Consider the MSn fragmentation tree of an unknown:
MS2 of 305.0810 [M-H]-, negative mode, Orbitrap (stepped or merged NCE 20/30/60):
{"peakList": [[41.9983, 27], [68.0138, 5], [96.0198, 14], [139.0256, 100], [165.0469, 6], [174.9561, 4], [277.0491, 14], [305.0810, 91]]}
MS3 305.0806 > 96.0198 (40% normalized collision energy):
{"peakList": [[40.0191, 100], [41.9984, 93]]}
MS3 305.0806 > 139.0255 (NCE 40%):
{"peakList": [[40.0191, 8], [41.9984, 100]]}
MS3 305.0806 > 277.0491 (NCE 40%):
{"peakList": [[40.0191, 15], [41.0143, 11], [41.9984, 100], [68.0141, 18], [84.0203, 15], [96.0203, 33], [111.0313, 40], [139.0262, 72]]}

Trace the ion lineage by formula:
C14H14ClN4O2- -(C11H12ClNO)-> C3H2N3O-
C14H14ClN4O2- -(C10H11Cl)-> C4H3N4O2-
C14H14ClN4O2- -(C2H4)-> C12H10ClN4O2-
Neutral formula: C14H15ClN4O2. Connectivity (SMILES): O=C(NCc1n[nH]c(=O)[nH]1)C1(c2cccc(Cl)c2)CCC1.
